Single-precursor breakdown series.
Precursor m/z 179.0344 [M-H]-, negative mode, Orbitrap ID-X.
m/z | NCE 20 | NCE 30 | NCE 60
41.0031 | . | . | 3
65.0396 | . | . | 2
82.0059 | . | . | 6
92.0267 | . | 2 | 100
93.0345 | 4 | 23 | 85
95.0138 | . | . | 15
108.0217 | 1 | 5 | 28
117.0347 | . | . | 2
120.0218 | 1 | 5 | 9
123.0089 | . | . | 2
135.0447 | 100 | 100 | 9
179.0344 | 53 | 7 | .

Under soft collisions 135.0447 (C8H7O2-) leads; under hard collisions 92.0267 (C6H4O-) leads.
Suggest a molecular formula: C9H8O4. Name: 5-Acetylsalicylic acid. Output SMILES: CC(=O)c1ccc(O)c(C(=O)O)c1.
